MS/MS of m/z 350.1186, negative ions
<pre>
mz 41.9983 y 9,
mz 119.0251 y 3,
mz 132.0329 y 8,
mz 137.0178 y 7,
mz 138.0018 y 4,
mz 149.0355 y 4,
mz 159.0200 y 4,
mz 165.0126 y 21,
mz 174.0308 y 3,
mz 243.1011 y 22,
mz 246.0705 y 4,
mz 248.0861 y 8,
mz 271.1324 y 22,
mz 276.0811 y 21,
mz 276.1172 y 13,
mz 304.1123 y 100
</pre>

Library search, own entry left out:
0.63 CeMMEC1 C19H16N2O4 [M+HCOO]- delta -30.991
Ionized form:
[M+HCOO]-
What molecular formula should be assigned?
C15H19N3O2S
Proposed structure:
CCC1(CNC(=O)c2cnc3c(c2)NC(=O)CS3)CCC1
Instrument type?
Orbitrap ID-X, MSn scans merged into one pseudo-MS2
Which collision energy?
stepped or merged NCE 15/20/40/60
